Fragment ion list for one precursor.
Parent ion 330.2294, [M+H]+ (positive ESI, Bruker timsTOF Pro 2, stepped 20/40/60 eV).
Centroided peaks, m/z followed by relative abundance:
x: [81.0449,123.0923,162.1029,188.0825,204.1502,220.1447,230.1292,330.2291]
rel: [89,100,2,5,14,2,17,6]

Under [M+H]+, neutral M equals 330.2294 - 1.0073 = 329.2221 Da.
Candidates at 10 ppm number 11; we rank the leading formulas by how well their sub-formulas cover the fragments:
C18H27N5O +1.7 ppm, 100%
C15H28FN5O2 -1.8 ppm, 82%
C16H32N3O2P -3.3 ppm, 82%
C17H32ClN3O -3.8 ppm, 82%
C18H27N5O is favoured by the fragmentation data (+1.7 ppm; RDBE 8).
Working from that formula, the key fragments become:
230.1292 C13H16N3O+, loss of C5H12N2
204.1502 C12H18N3+, loss of C6H10N2O
188.0825 C10H10N3O+, loss of C8H18N2
123.0923 C7H11N2+, loss of C11H17N3O
81.0449 C4H5N2+, loss of C14H23N3O
For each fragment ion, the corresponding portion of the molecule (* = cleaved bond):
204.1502 *CCCN(CC*)Cc1cnn(C(C)C)c1
188.0825 *N1CCCN(C(=O)c2cccn2*)CC1
123.0923 *Cc1cnn(C(C)C)c1
81.0449 *Cc1cnn(*)c1
Hence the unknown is CC(C)n1cc(CN2CCCN(C(=O)c3cccn3C)CC2)cn1, corresponding to C18H27N5O.
